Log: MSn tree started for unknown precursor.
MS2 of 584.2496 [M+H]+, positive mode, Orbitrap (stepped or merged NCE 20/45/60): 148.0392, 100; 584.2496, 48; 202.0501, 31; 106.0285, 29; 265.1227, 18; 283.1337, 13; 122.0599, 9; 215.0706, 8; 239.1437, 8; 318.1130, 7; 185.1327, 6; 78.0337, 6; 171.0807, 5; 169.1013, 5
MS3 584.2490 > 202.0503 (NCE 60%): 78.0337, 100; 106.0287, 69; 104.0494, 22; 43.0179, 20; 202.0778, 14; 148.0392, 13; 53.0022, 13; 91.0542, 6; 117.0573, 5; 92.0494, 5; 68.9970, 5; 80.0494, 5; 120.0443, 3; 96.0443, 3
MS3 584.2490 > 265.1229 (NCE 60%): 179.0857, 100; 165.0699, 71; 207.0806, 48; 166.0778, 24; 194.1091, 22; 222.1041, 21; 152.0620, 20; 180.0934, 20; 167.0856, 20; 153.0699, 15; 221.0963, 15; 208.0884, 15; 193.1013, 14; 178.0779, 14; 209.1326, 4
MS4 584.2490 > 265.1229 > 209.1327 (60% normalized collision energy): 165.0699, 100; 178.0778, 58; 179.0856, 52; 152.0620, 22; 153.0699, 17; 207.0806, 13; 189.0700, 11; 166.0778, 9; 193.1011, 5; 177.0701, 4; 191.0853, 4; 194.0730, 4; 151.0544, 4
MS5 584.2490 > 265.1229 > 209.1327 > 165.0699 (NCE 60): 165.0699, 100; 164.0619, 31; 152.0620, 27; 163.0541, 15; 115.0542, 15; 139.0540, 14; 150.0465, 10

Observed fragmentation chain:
C31H38NO10+ -(C20H30O7)-> C11H8NO3+
- Candidate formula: C31H37NO10
- Structure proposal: O=C(C)OCC1(C)C(OC(C)=O)CCC2(C)C1CC(OC(C)=O)C1(C)Oc3cc(-c4cccnc4)oc(=O)c3C(O)C21
- Compound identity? Pyripyropene A
